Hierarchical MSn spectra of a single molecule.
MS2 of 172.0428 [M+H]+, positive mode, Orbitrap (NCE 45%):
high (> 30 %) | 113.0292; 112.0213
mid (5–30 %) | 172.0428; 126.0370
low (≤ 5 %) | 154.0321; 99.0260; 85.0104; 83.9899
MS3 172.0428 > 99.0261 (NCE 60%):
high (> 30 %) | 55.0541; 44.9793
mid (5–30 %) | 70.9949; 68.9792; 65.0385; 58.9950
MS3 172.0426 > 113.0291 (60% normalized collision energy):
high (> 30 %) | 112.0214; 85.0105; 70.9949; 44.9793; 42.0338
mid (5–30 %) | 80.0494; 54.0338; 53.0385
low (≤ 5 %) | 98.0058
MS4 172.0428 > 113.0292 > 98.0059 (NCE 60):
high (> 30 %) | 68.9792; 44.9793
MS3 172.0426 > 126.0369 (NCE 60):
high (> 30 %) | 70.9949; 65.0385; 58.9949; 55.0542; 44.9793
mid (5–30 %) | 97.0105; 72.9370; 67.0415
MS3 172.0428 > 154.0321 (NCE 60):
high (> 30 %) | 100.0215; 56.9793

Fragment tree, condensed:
C7H10NO2S+ -(C2H3O2)-> C5H7NS+ -(CH3)-> C4H4NS+
C7H10NO2S+ -(CH2O2)-> C6H8NS+
C7H10NO2S+ -(H2O)-> C7H8NOS+
Question: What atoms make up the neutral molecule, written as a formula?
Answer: C7H9NO2S
Question: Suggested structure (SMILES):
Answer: Cc1ncsc1CCC(=O)O
